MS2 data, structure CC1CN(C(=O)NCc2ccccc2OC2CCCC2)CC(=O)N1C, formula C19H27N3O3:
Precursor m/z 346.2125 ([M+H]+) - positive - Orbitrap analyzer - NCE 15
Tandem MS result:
strong (>30%): 175.1116 [C12H15O+] 107.0489 [C7H7O+]
medium (5-30%): 172.1080 [C7H14N3O2+] 278.1499 [C14H20N3O3+]
weak (<5%): 184.1079 [C8H14N3O2+] 67.0541 [C5H7+] 346.2123 [C19H28N3O3+]
